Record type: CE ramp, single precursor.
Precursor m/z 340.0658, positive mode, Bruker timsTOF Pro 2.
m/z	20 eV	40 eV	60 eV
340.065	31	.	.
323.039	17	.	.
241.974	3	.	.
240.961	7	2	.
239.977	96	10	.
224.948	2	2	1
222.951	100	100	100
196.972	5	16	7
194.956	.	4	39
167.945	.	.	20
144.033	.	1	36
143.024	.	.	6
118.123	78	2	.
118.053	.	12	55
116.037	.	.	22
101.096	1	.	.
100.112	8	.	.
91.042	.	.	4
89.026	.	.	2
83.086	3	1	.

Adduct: [M+H]+
Fragments: 323.039 C14H16BrN2O2+, 239.977 C8H7BrN3O+, 222.951 C8H4BrN2O+, 196.972 C7H6BrN2+, 194.956 C7H4BrN2+, 144.033 C8H4N2O+, 118.123 C6H16NO+, 118.053 C7H6N2+
Formula: C14H18BrN3O2
Smiles: CCCC(C)(CO)NC(=O)c1c[nH]c2ncc(Br)cc12
